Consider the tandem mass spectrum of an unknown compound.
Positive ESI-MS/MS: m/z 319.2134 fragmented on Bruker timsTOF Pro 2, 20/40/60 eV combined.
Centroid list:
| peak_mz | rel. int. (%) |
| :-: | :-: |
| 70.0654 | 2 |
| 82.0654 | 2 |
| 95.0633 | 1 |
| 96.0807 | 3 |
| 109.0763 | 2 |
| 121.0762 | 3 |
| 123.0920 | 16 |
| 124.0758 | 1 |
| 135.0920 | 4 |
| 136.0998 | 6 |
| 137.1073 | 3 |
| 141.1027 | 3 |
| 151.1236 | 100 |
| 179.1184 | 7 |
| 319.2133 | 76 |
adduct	[M+H]+
formula	C17H26N4O2
smiles	CCc1nn(C)c(CC)c1CC(=O)N1CCCC2C(=O)NCC21
